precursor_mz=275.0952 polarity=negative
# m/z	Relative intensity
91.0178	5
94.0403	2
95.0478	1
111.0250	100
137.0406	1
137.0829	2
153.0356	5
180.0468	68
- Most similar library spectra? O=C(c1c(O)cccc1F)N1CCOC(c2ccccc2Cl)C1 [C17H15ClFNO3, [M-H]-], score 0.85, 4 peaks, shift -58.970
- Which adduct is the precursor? [M-H]-
- Formulas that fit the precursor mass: C13H13FN4O2 (+0.8 ppm), C14H17N2O2P (-1.0 ppm), C13H16N4OS (-7.3 ppm); 29 CHNOPSFCl formulas within 10 ppm
- Anyone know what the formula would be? C13H13FN4O2
- Annotated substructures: amide, phenol, benzene ring, aryl fluoride
- Any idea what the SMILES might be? CC1c2nncn2CCN1C(=O)c1cccc(F)c1O
- Instrument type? Bruker timsTOF Pro 2
- Energy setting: 40 eV
- Collision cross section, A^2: 169.4
